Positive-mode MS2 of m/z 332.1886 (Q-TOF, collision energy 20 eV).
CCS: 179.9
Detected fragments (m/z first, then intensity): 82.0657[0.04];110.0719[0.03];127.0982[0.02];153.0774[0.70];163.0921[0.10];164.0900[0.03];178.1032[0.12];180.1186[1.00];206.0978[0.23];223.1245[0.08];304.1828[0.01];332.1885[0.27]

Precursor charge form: [M+H]+. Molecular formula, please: C17H22FN5O. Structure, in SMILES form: C1CN(C(=O)NCc2cn(CC)nn2)C(c2cccc(F)c2)C1C.
